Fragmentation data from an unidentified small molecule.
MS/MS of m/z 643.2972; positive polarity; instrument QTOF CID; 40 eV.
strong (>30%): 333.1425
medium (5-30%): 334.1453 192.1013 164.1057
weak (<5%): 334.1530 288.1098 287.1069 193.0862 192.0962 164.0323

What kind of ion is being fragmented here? [2M+Na]+
Which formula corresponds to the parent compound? C15H22N2O5
Best-matching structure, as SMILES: CCOC1CC(NC(=O)c2oc(C)nc2C)(C(=O)O)C1(C)C
